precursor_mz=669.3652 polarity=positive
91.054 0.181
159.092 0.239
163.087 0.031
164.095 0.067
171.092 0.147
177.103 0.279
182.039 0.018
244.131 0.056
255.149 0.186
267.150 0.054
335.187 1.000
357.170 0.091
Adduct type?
[2M+H]+
Molecular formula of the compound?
C20H22N4O
Ion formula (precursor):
C40H45N8O2+
What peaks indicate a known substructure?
91.054 = benzyl/tropylium
Detected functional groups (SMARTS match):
amide; aniline nitrogen; benzene ring; pyrazole
What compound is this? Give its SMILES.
CC(=O)Nc1cc(NCc2cnn(Cc3ccccc3)c2)ccc1C
Instrument:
Bruker timsTOF Pro 2
Collision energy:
20/40/60 eV combined
Collision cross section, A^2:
251.3
